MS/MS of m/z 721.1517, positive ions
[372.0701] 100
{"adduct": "[2M+Na]+", "formula": "C17H19NO3S2", "fragments": "372.0701 C17H19NNaO3S2+", "instrument": "Bruker timsTOF Pro 2", "collision_energy": "20 eV", "ccs": "291.3"}
